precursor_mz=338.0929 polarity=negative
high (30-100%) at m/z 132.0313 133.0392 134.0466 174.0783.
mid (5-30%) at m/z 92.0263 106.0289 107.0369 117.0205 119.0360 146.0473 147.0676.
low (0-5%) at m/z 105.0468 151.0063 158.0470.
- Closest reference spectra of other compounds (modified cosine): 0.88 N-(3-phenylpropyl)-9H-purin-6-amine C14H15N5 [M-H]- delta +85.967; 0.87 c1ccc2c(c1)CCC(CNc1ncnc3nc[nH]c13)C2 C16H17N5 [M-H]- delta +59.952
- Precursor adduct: [M-H]-
- Formulas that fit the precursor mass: C16H14ClN7 (+0.8 ppm), C14H13N9S (-3.8 ppm), C12H20F2N3O2PS (+5.9 ppm); 71 CHNOPSFCl formulas within 10 ppm
- From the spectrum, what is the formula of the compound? C16H14ClN7
- What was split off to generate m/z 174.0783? C8H5ClN2
- Contained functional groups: benzene ring, imidazole, pyrimidine, aryl chloride
- Structure, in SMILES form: Clc1ccc2[nH]c(CNc3ncnc4c3ncn4C3CC3)nc2c1
- MS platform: Bruker timsTOF Pro 2
- Collision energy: 60 eV
- CCS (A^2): 187.4
